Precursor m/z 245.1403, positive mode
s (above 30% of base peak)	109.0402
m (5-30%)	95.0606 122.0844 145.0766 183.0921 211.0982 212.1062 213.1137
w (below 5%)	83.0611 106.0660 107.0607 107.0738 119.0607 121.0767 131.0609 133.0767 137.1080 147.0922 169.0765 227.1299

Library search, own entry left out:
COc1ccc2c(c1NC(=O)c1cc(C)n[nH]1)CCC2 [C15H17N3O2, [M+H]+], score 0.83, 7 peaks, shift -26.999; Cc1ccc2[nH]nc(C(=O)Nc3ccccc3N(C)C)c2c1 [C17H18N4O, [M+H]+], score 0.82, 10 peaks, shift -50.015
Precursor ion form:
[M+H]+
Formula:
C13H16N4O
What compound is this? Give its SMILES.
Cc1cc(C(=O)Nc2ccccc2N(C)C)[nH]n1
Instrument:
Bruker timsTOF Pro 2
CE:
40 eV
CCS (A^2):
154.9
